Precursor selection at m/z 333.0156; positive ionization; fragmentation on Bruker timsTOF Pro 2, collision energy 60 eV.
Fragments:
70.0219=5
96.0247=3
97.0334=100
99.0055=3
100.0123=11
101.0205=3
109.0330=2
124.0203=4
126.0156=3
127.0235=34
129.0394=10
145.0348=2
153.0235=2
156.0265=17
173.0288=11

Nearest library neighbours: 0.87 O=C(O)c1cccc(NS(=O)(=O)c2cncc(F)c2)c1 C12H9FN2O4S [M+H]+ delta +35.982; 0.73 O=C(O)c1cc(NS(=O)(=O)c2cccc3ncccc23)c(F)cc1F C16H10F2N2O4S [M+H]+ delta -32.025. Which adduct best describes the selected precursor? [M+H]+. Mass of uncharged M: 332.0079. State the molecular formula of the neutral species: C12H7F3N2O4S. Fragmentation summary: 173.0288 C7H5F2NO2+, 96.0247 C5H3FN+. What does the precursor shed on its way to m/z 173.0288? C5H3FNO2S. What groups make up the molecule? carboxylic acid; aniline nitrogen; sulfonamide; benzene ring; pyridine; aryl fluoride. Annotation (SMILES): O=C(O)c1cc(NS(=O)(=O)c2cncc(F)c2)c(F)cc1F.
